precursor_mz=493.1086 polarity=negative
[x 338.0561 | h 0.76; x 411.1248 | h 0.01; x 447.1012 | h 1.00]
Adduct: [M+HCOO]-
Candidate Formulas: C24H18ClFN4O2 (+0.4 ppm), C25H22ClN2O2P (-0.8 ppm), C13H25FN4O8S2 (+1.4 ppm), C15H24Cl2F2N4O5 (+2.7 ppm), C30H13FN4 (-4.5 ppm); 167 CHNOPSFCl formulas within 5 ppm
Formula: C24H18ClFN4O2
Fragments: 447.1012 C24H17ClFN4O2-
Neutral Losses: CH2O2 (formic acid from the adduct) to 447.1012
Class: Benzodiazines
Name: Allitinib
Smiles: C=CC(=O)Nc1ccc2ncnc(Nc3ccc(OCc4cccc(F)c4)c(Cl)c3)c2c1
Instrument: Orbitrap ID-X
Collision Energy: 15% (normalized)
